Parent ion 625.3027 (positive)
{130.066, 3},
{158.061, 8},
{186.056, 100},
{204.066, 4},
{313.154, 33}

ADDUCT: [2M+H]+
FORMULA: C18H20N2O3
GROUPS: amide; benzene ring; pyrrolidine
SMILES: Cc1ccc(-c2ocnc2C(=O)N2CCC3(CCOC3)C2)cc1
INSTRUMENT: Bruker timsTOF Pro 2
COLLISION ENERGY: 60 eV
CCS: 243.2
